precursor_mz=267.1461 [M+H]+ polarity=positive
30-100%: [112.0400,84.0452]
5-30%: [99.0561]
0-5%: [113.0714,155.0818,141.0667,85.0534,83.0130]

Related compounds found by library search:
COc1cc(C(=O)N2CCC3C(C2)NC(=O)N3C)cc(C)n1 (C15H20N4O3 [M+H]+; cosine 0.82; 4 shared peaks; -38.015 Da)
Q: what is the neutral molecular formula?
C12H18N4O3
Molecular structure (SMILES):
CCCN(Cc1nnc(C)o1)C1CC(=O)N(C)C1=O
MS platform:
Bruker timsTOF Pro 2
CE:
60 eV
